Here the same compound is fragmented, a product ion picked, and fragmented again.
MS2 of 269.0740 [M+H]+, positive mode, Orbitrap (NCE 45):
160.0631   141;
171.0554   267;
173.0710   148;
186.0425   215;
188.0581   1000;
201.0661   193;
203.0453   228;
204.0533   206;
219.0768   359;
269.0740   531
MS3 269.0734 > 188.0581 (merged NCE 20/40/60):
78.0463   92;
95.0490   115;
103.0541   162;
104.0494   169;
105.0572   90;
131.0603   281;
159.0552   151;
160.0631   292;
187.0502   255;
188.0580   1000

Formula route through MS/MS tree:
C12H11F2N2O3+ -(C2H3F2O)-> C10H8N2O2+
formula	C12H10F2N2O3
class	Pyridazines and derivatives
smiles	COc1cc(-c2ccc(=O)[nH]n2)ccc1OC(F)F
name	zardaverine
